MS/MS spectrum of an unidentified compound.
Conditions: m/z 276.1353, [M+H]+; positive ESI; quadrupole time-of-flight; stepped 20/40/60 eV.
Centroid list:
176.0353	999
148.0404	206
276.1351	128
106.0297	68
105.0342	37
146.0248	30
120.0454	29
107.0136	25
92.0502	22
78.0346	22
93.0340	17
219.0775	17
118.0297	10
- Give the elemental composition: C14H17N3O3
- Which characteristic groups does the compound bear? amide, lactam, secondary amine, benzene ring, piperazine
- Molecular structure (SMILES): CC1CNCCN1C(=O)c1cccc2c1OCC(=O)N2
- Common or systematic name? 8-(2-methylpiperazine-1-carbonyl)-3,4-dihydro-2H-1,4-benzoxazin-3-one
